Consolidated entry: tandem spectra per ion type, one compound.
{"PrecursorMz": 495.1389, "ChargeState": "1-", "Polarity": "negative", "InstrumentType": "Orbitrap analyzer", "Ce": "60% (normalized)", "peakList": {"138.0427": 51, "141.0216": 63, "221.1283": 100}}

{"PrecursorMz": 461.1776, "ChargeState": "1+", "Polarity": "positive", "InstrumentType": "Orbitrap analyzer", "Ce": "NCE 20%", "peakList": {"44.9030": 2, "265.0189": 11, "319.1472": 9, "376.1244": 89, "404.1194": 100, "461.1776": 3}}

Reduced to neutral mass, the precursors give 460.1695 from 495.1389 as [M+Cl]-, 460.1703 from 461.1776 as [M+H]+.
{"formula": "C23H29ClN4O2S", "fragments": "from the [M+H]+ precursor, 404.1194 C20H23ClN3O2S+; 376.1244 C19H23ClN3OS+; 319.1472 C17H23N2O2S+; 265.0189 C12H10ClN2OS+", "smiles": "Cc1ncc(Cl)cc1NCc1ccc(C(=O)NC(CC2CCCC2)C(=O)NC2CC2)s1"}
